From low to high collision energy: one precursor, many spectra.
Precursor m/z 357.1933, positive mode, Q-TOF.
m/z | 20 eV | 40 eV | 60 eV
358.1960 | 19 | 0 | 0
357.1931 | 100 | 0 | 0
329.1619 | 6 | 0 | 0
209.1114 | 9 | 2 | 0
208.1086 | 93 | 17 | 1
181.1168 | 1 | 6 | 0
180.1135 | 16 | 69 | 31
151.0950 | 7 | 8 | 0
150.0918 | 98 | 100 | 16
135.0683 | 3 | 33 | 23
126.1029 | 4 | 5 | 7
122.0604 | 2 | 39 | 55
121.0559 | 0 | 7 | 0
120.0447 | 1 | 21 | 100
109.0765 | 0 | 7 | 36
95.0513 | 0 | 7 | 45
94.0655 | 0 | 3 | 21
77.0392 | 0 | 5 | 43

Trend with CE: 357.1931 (C19H25N4O3+) dominant early, 120.0447 (C7H6NO+) dominant late.
Ion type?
[M+H]+
What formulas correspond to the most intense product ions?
208.1086 C10H14N3O2+, 180.1135 C9H14N3O+, 150.0918 C9H12NO+, 122.0604 C7H8NO+, 120.0447 C7H6NO+, 109.0765 C6H9N2+, 95.0513 C6H7O+, 94.0655 C6H8N+
Provide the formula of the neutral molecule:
C19H24N4O3
Candidate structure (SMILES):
CCOc1ccccc1N1CC(C(=O)Nc2c(C)nn(C)c2C)CC1=O
Compound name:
1-(2-ethoxyphenyl)-5-oxo-N-(1,3,5-trimethyl-1H-pyrazol-4-yl)pyrrolidine-3-carboxamide
